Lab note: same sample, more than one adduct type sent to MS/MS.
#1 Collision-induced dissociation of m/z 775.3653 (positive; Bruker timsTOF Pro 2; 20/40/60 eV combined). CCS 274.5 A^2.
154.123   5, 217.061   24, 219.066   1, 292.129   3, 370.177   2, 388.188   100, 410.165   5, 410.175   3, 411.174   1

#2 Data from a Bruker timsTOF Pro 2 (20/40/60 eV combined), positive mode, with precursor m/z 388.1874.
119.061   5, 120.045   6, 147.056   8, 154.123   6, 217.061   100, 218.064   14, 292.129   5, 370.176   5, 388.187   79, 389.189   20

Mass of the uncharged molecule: 387.1790 from 775.3653 as [2M+H]+; 387.1801 from 388.1874 as [M+H]+.
Q: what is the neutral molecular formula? C20H25N3O5. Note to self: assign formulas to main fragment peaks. from the [M+H]+ precursor, 292.129 C14H18N3O4+; 217.061 C11H9N2O3+; 154.123 C9H16NO+; 147.056 C8H7N2O+; 120.045 C7H6NO+. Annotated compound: 2-methyl-4-{3-[(5-methyl-1,2,4-oxadiazol-3-yl)methoxy]benzoyl}-1,9-dioxa-4-azaspiro[5.5]undecane. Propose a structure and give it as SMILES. O=C(c1cccc(OCc2noc(C)n2)c1)N1CC(C)OC2(CCOCC2)C1.
